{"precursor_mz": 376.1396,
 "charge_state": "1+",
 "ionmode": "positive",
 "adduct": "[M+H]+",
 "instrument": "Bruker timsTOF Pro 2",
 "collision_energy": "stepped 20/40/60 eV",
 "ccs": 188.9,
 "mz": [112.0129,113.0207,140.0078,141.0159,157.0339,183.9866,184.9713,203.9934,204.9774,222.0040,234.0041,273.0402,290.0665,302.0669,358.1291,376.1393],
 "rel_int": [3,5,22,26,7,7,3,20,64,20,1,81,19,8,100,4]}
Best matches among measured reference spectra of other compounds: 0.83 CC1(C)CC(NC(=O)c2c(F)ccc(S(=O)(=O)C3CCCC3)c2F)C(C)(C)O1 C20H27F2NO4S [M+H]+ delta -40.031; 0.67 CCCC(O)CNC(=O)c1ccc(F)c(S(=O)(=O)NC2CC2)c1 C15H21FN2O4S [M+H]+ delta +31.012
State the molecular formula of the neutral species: C17H23F2NO4S
Which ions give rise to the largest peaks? 358.1291 C17H22F2NO3S+, 273.0402 C12H11F2O3S+, 204.9774 C7H3F2O3S+
Compound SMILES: CCC(O)CCNC(=O)c1c(F)ccc(S(=O)(=O)C2CCCC2)c1F
What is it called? 3-(cyclopentanesulfonyl)-2,6-difluoro-N-(3-hydroxypentyl)benzamide
